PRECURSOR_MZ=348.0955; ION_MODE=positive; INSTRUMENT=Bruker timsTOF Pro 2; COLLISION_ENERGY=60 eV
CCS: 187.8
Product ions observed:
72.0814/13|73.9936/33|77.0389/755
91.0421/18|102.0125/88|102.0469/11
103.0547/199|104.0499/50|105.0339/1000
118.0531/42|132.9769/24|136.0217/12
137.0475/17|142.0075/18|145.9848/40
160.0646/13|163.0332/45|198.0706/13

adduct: [M+H]+
neutral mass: 347.0875
fragments: 163.0332 C8H7N2S+, 145.9848 C3H4N3S2+, 118.0531 C7H6N2+, 102.0125 C2H4N3S+, 77.0389 C6H5+
diagnostic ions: 77.0389 = phenyl
formula: C15H17N5OS2
smiles: CC(C)CNc1nnc(SCc2nnc(-c3ccccc3)o2)s1
name: N-(2-methylpropyl)-5-{[(5-phenyl-1,3,4-oxadiazol-2-yl)methyl]sulfanyl}-1,3,4-thiadiazol-2-amine
